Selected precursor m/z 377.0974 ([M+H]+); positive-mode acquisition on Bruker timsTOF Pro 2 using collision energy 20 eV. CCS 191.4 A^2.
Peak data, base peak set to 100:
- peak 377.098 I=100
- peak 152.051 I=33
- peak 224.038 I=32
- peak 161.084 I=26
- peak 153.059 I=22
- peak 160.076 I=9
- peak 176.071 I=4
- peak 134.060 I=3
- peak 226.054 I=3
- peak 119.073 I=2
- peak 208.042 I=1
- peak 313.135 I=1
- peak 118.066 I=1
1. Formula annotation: C18H17FN2O4S
2. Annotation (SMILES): O=S(=O)(c1ccc2c(c1)CCN2C(C)=O)N1CCOc2cccc(F)c21
